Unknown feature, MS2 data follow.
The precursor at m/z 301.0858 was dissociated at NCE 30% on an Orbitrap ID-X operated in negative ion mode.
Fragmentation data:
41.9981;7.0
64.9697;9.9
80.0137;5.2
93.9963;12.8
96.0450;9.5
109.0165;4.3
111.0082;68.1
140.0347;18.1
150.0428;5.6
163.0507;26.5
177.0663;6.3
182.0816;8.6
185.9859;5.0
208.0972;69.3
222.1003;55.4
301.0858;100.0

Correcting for [M-H]-, the parent compound comes out at 301.0858 + 1.0073 = 302.0931 Da.
5 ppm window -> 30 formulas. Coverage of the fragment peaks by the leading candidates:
C10H20F2N2O2S2 -1.2 ppm, 85%
C12H18N2O5S -1.9 ppm, 100%
C11H16FN4O3P -4.4 ppm, 91%
m/z 93.9963 fits CH4NO2S- from C12H18N2O5S but has no sub-formula in C11H16FN4O3P.
Preferred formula C12H18N2O5S -- -1.9 ppm, RDBE 5, strongest fragment support.
What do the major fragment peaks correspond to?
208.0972 C11H14NO3-, loss of CH3NO2S
182.0816 C9H12NO3-, loss of C3H5NO2S
96.0450 C5H6NO-, loss of C7H11NO4S
93.9963 CH4NO2S-, loss of C11H13NO3
64.9697 HO2S-, loss of C12H16N2O3
Rough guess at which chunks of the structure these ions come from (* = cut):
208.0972 *c1cc(C(=O)N2CCOCC2CC)co1
182.0816 *c1cc(C(=O)N2CCOCC2*)co1
96.0450 *CC1COCCN1*
93.9963 *S(=O)(=O)NC
The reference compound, CCC1COCCN1C(=O)c1coc(S(=O)(=O)NC)c1, has the formula C12H18N2O5S.
